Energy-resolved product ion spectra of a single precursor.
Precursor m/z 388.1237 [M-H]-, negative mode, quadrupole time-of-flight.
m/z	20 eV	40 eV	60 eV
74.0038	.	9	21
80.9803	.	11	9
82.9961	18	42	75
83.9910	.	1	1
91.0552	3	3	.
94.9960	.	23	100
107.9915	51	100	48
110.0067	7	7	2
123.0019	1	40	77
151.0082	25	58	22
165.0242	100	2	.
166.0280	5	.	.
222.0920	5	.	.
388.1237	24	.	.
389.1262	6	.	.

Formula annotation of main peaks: 165.0242 C6H5N4S-, 151.0082 C5H3N4S-, 82.9961 C4H3S-, 80.9803 C4HS-. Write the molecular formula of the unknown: C21H19N5OS. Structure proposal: c1ccccc1CC(NC(=O)Cn1nnc(-c2cccs2)n1)c1ccccc1.
